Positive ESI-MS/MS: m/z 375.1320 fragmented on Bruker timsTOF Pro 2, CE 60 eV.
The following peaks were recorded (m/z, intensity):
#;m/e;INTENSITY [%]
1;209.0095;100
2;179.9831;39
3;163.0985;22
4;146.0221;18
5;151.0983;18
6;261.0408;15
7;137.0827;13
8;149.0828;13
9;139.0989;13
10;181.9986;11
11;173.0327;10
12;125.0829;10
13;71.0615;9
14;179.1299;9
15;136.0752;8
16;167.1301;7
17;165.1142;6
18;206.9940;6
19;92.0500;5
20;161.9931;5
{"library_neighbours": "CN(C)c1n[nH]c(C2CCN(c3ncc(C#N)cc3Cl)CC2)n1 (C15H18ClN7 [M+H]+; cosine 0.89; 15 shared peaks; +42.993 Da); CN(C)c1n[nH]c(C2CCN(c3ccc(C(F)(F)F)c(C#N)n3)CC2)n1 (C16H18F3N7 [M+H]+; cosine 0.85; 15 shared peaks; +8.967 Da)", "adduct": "[M+H]+", "formula": "C15H18ClF3N6", "fragments": "261.0408 C11H9ClF3N2+, 209.0095 C7H5ClF3N2+, 179.9831 C6H2ClF3N+, 163.0985 C8H11N4+, 151.0983 C7H11N4+", "smiles": "CN(C)c1n[nH]c(C2CCN(c3ncc(C(F)(F)F)cc3Cl)CC2)n1"}
